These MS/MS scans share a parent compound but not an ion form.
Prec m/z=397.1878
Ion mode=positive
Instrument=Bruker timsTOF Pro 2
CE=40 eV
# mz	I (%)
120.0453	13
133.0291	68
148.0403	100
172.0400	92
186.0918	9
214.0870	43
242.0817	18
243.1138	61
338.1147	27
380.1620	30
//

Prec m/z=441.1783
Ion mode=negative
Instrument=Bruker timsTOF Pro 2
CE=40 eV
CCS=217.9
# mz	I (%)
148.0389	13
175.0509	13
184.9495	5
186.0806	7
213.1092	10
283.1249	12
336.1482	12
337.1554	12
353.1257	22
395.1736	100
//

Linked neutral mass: 396.1805 from 397.1878 as [M+H]+, 396.1801 from 441.1783 as [M+HCOO]-
Predicted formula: C21H24N4O4. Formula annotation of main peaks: from the [M+HCOO]- precursor, 395.1736 C21H23N4O4-, 353.1257 C18H17N4O4-, 337.1554 C20H21N2O3-, 175.0509 C9H7N2O2-, 148.0389 C8H6NO2-. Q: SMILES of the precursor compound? CC(C)c1cc(C(=O)N2CC3CN(C(=O)c4cccc(C(N)=O)c4)CC3C2)on1.
